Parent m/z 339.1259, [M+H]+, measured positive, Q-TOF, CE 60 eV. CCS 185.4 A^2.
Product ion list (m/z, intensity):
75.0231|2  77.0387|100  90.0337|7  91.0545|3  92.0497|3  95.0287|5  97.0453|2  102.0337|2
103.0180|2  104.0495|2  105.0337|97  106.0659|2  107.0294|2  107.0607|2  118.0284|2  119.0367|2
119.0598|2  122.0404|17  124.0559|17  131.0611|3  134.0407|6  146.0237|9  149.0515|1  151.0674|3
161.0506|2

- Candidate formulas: C18H15FN4O2 (+2.1 ppm), C10H22N6O3S2 (-2.5 ppm), C13H18N6O3S (+7.4 ppm), C16H23N2O2PS (-9.4 ppm); 75 CHNOPSFCl formulas within 10 ppm
- What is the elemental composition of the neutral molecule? C18H15FN4O2
- Identify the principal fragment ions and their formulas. 105.0337 C7H5O+, 95.0287 C6H4F+, 92.0497 C6H6N+, 90.0337 C6H4N+, 77.0387 C6H5+
- Degrees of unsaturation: 13
- Groups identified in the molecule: amide, benzene ring, pyrazole, aryl fluoride
- Compound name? N-[1-(2-fluorophenyl)-1H-pyrazol-4-yl]-2-(phenylformamido)acetamide
- Which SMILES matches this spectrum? O=C(CNC(=O)c1ccccc1)Nc1cnn(-c2ccccc2F)c1
